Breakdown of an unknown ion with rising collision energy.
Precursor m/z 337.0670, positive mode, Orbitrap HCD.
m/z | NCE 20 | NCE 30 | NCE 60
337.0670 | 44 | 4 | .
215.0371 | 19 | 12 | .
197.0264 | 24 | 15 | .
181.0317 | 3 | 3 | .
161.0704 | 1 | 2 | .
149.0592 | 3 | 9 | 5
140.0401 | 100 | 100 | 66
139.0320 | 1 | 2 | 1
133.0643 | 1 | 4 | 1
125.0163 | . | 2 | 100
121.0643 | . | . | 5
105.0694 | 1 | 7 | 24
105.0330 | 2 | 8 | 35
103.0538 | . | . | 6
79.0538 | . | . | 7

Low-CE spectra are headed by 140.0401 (C6H8N2S+); high-CE spectra are headed by 125.0163 (C5H5N2S+).
1. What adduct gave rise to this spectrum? [M+H]+
2. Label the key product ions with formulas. 197.0264 C9H9O3S+, 140.0401 C6H8N2S+, 125.0163 C5H5N2S+, 105.0694 C8H9+, 105.0330 C7H5O+
3. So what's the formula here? C15H16N2O3S2
4. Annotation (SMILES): CSc1ccc(NS(=O)(=O)c2cccc3c2OCCC3)nc1
